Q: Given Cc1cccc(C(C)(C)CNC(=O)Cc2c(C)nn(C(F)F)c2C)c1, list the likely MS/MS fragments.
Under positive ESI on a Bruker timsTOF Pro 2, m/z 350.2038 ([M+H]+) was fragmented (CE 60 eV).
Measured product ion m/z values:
Major (over 30%):
105.070, 109.076
Moderate (5 to 30%):
77.039, 79.054, 91.054, 103.054, 119.086, 139.067, 159.074
Minor (up to 5%):
68.049, 92.050, 94.065, 95.060, 117.071, 119.058, 137.071
CCS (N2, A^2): 181.7
